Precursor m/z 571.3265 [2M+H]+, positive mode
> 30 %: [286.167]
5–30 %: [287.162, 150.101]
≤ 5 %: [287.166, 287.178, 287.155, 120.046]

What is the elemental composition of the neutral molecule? C15H19N5O. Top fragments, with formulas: 286.167 C15H20N5O+, 150.101 C8H12N3+. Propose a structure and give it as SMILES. Cc1cncc(C(=O)NCc2nnc(C3CCC3)n2C)c1. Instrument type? Bruker timsTOF Pro 2. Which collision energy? 40 eV. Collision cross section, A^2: 238.3.
